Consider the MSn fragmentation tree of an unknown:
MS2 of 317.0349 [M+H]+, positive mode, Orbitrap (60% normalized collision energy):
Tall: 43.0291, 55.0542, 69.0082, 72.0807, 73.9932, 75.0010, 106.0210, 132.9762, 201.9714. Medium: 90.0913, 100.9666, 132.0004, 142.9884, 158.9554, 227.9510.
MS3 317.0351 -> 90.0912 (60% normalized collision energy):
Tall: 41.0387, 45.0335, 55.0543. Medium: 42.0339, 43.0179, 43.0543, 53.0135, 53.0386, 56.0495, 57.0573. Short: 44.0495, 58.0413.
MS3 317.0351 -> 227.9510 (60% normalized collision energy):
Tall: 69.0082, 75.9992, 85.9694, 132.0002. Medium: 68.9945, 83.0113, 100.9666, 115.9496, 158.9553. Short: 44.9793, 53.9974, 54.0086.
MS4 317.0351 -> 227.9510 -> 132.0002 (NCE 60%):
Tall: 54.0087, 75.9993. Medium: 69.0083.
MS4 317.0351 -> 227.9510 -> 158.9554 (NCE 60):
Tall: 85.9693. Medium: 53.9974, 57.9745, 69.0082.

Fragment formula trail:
C8H12F3N4O2S2+ -(C4F3N3OS2)-> C4H12NO+
C8H12F3N4O2S2+ -(C4H11NO)-> C4HF3N3OS2+ -(CF3)-> C3HN3OS2+
{"formula": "C8H11F3N4O2S2", "smiles": "CC(CO)CNC(=O)Nc1nnc(SC(F)(F)F)s1"}
